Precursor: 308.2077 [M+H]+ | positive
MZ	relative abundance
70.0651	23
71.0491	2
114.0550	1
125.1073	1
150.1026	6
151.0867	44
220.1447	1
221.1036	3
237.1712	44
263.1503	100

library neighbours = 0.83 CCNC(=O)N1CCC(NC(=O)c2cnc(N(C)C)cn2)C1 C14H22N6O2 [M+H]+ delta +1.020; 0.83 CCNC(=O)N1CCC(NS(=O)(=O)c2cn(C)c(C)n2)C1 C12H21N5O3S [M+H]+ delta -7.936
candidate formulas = C15H25N5O2 (-1.3 ppm), C10H26ClN9 (+1.5 ppm), C14H29NO6 (+3.0 ppm); 4 CHNOPSFCl formulas within 5 ppm
formula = C15H25N5O2
smiles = CCNC(=O)N1CCC(NC(=O)c2cc(C(C)C)nn2C)C1
instrument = Orbitrap ID-X
collision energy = NCE 30
